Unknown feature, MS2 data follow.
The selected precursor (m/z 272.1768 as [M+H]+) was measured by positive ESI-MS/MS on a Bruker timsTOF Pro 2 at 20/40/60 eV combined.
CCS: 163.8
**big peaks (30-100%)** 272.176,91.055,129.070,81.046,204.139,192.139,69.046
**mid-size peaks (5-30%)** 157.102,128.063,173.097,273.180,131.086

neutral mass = 271.1685
precursor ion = C16H22N3O+
fragments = 129.070 C10H9+; 91.055 C7H7+; 81.046 C4H5N2+
formula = C16H21N3O
rdbe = 8
groups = secondary amine, benzene ring, imidazole
smiles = c1cccc(C2(CNCc3ncc[nH]3)CCOCC2)c1
